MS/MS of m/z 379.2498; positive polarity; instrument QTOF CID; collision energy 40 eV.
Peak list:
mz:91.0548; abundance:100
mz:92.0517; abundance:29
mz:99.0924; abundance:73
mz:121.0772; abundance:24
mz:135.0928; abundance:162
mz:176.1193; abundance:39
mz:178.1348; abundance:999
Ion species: [M+H]+
Which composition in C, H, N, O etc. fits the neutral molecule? C23H30N4O
Telltale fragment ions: 91.0548 = benzyl/tropylium
Candidate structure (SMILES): O=C(NC(CC1CCC1)c1ccccc1)N1CCN(Cc2ccccn2)CC1
